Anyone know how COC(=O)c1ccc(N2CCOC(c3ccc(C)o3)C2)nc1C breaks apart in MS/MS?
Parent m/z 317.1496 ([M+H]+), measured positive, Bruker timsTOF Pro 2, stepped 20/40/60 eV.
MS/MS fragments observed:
strong (>30%): 193.0977 [C10H13N2O2+] 221.0927 [C11H13N2O3+] 317.1505 [C17H21N2O4+]
medium (5-30%): 133.0764 [C8H9N2+] 150.0555 [C8H8NO2+] 161.0714 [C9H9N2O+] 193.0612 [C9H9N2O3+] 229.0976 [C13H13N2O2+]
Collision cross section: 172.8
